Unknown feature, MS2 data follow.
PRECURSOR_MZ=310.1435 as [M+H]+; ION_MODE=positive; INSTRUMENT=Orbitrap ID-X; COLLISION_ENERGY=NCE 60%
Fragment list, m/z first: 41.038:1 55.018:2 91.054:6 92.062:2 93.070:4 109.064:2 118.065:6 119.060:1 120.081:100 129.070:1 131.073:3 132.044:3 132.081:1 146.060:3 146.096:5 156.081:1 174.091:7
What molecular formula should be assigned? C19H19NO3
Which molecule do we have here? 4-methylphenyl 1-(4-methylphenyl)-5-oxopyrrolidine-3-carboxylate
SMILES: Cc1ccc(OC(=O)C2CC(=O)N(c3ccc(C)cc3)C2)cc1
